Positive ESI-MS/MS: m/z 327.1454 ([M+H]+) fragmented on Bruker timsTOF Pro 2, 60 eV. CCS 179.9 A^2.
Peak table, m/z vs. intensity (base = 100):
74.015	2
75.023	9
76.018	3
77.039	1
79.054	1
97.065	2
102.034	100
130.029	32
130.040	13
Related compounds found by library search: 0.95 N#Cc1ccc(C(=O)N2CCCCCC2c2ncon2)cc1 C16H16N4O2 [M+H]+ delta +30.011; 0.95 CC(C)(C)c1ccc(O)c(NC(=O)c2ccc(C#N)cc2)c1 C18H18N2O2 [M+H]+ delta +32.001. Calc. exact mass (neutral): 326.1379. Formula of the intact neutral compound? C17H18N4O3. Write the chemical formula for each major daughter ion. 130.029 C8H4NO+; 102.034 C7H4N+; 75.023 C6H3+. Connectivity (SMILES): Cc1noc(C(NC(=O)c2cccc(C#N)c2)C2CCOCC2)n1.
